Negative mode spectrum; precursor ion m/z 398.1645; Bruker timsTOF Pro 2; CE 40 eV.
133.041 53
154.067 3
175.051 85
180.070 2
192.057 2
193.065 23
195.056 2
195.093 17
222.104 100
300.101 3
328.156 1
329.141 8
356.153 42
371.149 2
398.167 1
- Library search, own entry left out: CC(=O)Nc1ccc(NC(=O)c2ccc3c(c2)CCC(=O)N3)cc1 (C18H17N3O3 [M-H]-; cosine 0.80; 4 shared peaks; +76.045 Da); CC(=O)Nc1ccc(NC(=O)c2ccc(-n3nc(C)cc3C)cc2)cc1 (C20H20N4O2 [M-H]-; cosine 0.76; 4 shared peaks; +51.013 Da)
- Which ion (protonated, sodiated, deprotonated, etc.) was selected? [M-H]-
- Neutral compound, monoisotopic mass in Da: 399.1695
- Molecular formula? C23H21N5O2
- Assign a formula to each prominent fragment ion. 222.104 C14H12N3-, 175.051 C9H7N2O2-, 133.041 C7H5N2O-
- Known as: N-(3-acetamidophenyl)-1-ethyl-6-phenyl-1H-pyrazolo[3,4-b]pyridine-4-carboxamide
- Report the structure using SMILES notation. CCn1ncc2c(C(=O)Nc3cccc(NC(C)=O)c3)cc(-c3ccccc3)nc21
